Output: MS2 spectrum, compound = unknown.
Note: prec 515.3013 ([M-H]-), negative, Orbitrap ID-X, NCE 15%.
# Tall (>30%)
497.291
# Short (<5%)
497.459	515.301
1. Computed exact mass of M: 516.3087
2. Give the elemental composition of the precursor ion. C30H43O7-
3. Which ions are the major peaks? 497.291 C30H41O6-
4. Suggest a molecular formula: C30H44O7
5. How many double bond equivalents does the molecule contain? 9
6. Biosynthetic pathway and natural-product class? Terpenoids; Triterpenoids; Lanostane, Tirucallane and Euphane triterpenoids
7. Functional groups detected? carboxylic acid; ketone; alcohol; steroid-type tetracycle
8. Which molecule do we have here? Ganoderic acid B
9. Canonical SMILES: C1C(O)C2=C(C(=O)CC3(C)C(C(C)CC(=O)CC(C)C(=O)O)CC(=O)C23C)C2(C)CCC(O)C(C)(C)C12
